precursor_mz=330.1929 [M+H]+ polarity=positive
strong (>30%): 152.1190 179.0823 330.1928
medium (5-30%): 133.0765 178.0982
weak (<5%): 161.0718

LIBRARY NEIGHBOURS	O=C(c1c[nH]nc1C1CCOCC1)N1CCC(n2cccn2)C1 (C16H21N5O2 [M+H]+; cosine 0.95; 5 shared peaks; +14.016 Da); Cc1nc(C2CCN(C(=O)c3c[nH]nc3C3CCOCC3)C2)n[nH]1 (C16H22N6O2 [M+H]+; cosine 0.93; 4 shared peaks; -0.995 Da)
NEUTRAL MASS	329.1852
FORMULA	C17H23N5O2
FRAGMENTS	179.0823 C9H11N2O2+; 152.1190 C8H14N3+; 133.0765 C8H9N2+
RDBE	9
GROUPS	amide; pyrrolidine; pyrazole
SMILES	Cc1cnn(C2CCN(C(=O)c3c[nH]nc3C3CCOCC3)C2)c1
INSTRUMENT	Bruker timsTOF Pro 2
COLLISION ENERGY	20 eV
CCS	175.3
